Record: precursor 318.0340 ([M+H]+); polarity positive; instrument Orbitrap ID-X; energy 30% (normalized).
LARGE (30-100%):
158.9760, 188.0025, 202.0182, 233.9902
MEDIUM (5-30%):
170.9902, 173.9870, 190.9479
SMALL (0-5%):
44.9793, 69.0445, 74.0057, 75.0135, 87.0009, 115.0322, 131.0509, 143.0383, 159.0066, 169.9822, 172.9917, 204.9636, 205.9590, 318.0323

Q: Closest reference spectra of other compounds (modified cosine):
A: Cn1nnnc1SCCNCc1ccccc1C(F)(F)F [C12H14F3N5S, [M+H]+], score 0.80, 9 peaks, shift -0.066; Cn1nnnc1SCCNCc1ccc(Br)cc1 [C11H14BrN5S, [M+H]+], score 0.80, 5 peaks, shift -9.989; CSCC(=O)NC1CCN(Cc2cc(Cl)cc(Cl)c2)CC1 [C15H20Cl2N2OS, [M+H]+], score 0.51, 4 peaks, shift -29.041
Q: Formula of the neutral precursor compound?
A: C11H13Cl2N5S
Q: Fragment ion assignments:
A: 233.9902 C9H10Cl2NS+; 173.9870 C7H6Cl2N+; 158.9760 C7H5Cl2+
Q: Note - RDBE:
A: 7
Q: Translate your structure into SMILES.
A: Cn1nnnc1SCCNCc1c(Cl)cccc1Cl
